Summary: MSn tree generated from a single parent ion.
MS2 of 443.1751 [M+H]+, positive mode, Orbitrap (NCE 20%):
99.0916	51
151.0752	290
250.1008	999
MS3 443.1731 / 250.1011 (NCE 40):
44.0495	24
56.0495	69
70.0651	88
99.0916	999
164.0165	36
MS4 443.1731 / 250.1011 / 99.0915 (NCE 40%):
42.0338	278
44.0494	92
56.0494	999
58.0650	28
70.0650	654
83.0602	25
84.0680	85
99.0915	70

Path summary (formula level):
C22H27N4O4S+, minus C10H11NO3 gives C12H16N3OS+, minus C7H5NOS gives C5H11N2+
- Based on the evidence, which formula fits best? C22H26N4O4S
- Which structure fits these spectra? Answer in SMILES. o1cccc1-c1csc(CN2CCN(C(=O)NCc3ccc(OC)c(OC)c3)CC2)n1
